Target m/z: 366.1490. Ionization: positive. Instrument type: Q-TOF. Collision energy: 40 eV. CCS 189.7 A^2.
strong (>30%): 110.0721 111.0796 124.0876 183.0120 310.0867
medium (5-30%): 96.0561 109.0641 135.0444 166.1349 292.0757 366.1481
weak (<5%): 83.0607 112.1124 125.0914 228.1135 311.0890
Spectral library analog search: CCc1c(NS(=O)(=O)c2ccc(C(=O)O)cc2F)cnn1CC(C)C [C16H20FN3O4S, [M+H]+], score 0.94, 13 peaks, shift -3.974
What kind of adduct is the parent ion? [M+H]+
Monoisotopic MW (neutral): 365.1409
What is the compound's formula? C17H23N3O4S
Structure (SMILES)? CCc1c(NS(=O)(=O)c2ccc(C(=O)O)c(C)c2)cnn1CC(C)C
